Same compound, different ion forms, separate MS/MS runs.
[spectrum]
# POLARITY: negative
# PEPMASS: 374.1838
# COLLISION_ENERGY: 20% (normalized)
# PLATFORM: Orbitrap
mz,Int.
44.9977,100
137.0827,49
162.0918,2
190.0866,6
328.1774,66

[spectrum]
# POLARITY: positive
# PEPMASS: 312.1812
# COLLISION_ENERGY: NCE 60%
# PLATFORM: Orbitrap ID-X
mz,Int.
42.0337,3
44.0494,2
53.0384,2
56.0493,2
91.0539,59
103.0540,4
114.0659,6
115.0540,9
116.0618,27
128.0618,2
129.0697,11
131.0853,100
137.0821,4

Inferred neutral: 329.1856 from 374.1838 as [M+HCOO]-; 329.1845 from 312.1812 as [M+H-H2O]+
- Formula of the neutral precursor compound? C17H23N5O2
- Identify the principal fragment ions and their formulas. from the [M+H-H2O]+ precursor, 131.0853 C10H11+, 129.0697 C10H9+, 116.0618 C9H8+, 115.0540 C9H7+, 91.0539 C7H7+
- SMILES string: Cc1nc2n(n1)CCN(C(=O)NCc1ccc(C(C)(C)O)cc1)C2
